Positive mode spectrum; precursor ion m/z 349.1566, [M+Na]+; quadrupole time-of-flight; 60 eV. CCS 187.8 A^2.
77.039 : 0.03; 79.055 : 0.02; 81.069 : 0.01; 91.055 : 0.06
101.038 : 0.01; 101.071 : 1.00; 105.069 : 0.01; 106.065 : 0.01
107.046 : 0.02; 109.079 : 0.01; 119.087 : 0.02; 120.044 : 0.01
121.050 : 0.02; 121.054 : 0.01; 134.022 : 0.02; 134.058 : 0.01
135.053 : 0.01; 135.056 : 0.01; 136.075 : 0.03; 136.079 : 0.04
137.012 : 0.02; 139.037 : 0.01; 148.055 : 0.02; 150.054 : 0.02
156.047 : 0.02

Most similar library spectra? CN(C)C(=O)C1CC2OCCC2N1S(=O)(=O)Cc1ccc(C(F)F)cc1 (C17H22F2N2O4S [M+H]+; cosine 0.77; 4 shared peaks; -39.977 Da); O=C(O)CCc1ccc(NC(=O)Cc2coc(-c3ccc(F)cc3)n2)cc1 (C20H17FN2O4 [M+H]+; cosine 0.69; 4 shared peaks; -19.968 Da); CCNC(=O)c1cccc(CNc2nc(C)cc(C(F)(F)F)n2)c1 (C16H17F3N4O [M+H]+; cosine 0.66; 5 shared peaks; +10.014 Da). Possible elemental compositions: C16H26N2O3S (+3.0 ppm), C14H28F2N2S2 (+3.6 ppm), C13H30N2O3S2 (-7.4 ppm), C9H23FN8O2S (+7.7 ppm); 37 CHNOPSFCl formulas within 10 ppm. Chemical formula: C16H26N2O3S. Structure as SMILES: O=S(=O)(CC(C)NC(=O)NC(C)(C)CC)c1ccc(C)cc1. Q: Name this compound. 1-[1-(4-methylbenzenesulfonyl)propan-2-yl]-3-(2-methylbutan-2-yl)urea.
